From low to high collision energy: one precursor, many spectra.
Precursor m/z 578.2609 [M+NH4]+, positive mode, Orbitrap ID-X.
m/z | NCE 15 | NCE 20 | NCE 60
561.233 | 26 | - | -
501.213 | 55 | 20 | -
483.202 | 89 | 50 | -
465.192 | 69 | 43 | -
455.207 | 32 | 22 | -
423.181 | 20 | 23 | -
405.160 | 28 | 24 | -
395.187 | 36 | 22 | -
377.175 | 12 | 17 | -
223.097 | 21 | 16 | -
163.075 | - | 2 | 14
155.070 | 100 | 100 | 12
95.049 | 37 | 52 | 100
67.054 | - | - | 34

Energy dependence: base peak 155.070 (C8H11O3+) at low CE -> 95.049 (C6H7O+) at high CE.
fragments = 561.233 C29H37O11+; 501.213 C27H33O9+; 483.202 C27H31O8+; 465.192 C27H29O7+; 455.207 C26H31O7+; 423.181 C25H27O6+; 395.187 C24H27O5+; 377.175 C24H25O4+
formula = C29H36O11
class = Prenol lipids / Triterpenoids
smiles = C123OC1C1(O)C(=O)C(C)(C(C(O)C(=O)OC)C(C)(C)C1OC(C)=O)C2CCC1(C)C(c2ccoc2)OC(=O)CC13
